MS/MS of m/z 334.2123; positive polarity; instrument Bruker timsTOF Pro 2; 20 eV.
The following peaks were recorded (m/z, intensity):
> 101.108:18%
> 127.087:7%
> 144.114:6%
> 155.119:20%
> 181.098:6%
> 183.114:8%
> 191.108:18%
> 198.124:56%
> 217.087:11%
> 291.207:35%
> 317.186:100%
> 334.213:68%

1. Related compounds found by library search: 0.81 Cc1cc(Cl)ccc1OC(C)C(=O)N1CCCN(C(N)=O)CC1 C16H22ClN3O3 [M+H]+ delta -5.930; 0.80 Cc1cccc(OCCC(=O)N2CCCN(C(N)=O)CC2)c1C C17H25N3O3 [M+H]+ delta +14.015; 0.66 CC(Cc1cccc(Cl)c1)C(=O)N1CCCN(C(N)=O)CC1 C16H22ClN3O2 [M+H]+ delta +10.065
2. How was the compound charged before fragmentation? [M+H]+
3. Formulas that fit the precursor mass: C18H27N3O3 (-0.7 ppm), C12H28N7O2P (+2.4 ppm), C16H32NO4P (-5.6 ppm); 16 CHNOPSFCl formulas within 10 ppm
4. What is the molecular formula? C18H27N3O3
5. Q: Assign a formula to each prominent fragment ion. 317.186 C18H25N2O3+; 291.207 C17H27N2O2+; 198.124 C9H16N3O2+; 191.108 C12H15O2+; 183.114 C9H15N2O2+; 155.119 C8H15N2O+; 127.087 C6H11N2O+; 101.108 C5H13N2+
6. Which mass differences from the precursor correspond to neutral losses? H3N (ammonia) to 317.186, CHNO (isocyanic acid) to 291.207
7. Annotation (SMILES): Cc1cc(C)c(C)c(OCCC(=O)N2CCCN(C(N)=O)CC2)c1
